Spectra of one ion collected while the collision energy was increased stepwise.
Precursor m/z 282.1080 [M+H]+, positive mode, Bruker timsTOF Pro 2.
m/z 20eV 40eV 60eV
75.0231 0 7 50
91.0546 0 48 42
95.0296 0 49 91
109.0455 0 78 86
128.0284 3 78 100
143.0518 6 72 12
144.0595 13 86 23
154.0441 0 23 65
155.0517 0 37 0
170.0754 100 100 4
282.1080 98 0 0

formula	C13H16FN3OS
smiles	CC(C)c1nnc(SCCOc2ccc(F)cc2)[nH]1
